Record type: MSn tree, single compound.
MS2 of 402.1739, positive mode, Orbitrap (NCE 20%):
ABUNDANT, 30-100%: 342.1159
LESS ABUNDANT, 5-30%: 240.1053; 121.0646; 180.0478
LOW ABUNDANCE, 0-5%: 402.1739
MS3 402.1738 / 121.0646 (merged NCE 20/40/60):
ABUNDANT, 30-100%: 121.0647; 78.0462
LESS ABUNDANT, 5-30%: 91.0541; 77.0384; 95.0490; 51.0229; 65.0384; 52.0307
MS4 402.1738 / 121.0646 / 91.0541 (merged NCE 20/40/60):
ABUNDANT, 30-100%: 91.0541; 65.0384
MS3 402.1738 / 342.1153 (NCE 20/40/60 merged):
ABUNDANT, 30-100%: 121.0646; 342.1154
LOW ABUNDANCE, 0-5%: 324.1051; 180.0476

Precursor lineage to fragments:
C22H28NO4S+, minus C14H19NO3S gives C8H9O+, minus CH2O gives C7H7+
C22H28NO4S+, minus C3H8O gives C19H20NO3S+
{"adduct": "[M+H]+", "formula": "C22H27NO4S", "smiles": "C(Cc1ccc(OC)cc1)C(=O)Nc1sc2c(c1C(=O)OCCC)CCCC2", "name": "propyl 2-{[3-(4-methoxyphenyl)propanoyl]amino}-4,5,6,7-tetrahydro-1-benzothiophene-3-carboxylate"}
